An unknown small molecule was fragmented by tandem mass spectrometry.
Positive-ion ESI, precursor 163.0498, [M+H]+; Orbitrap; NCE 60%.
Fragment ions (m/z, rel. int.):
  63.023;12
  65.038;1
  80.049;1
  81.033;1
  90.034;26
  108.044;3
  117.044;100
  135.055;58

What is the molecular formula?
C8H6N2O2
Proposed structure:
c1cc2[nH]ccc2nc1C(=O)O
What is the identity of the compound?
1H-pyrrolo[3,2-b]pyridine-5-carboxylic acid
